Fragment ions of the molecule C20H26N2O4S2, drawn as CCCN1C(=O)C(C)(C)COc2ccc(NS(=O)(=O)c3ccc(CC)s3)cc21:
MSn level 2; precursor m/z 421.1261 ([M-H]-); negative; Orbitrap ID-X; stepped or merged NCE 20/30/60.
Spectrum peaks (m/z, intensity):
strong (>30%): 111.0264 174.9879 258.0449 378.0692 421.1241
medium (5-30%): 65.0137 94.9952 322.0066
